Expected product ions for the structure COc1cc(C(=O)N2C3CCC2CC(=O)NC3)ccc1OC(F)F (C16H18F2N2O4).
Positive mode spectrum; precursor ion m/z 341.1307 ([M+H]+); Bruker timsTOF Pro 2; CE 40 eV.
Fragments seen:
m/e I
82.0649 4
123.0435 3
151.0394 61
173.0411 7
201.0364 100
Collision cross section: 177.1
